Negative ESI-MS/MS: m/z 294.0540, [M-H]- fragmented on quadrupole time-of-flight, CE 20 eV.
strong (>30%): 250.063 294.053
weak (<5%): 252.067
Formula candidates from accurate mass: C14H14ClNO4 (+0.5 ppm), C6H16Cl2FN5O3 (-0.5 ppm), C10H15FNO6P (-2.8 ppm); 48 CHNOPSFCl formulas within 10 ppm
Candidate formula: C14H14ClNO4
For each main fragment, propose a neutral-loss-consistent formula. 250.063 C13H13ClNO2-
Which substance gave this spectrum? 3-chloro-5-{7-oxabicyclo[2.2.1]heptane-2-amido}benzoic acid
Canonical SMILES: O=C(O)c1cc(Cl)cc(NC(=O)C2CC3CCC2O3)c1
